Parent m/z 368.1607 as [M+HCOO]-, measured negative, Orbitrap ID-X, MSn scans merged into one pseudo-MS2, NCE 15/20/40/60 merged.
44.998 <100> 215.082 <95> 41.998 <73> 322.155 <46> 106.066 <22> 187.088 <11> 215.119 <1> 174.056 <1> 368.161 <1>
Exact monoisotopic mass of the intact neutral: 323.1634. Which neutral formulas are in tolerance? C14H21F4N3O (+1.3 ppm), C19H21N3O2 (-2.7 ppm), C13H26ClN3O4 (+4.1 ppm); 15 CHNOPSFCl formulas within 5 ppm. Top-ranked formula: C19H21N3O2. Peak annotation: 322.155 C19H20N3O2-; 215.082 C12H11N2O2-; 41.998 CNO-. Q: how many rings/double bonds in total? 11. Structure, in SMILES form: Cc1ccccc1NC(=O)NCC(O)c1ccc2c(ccn2C)c1.
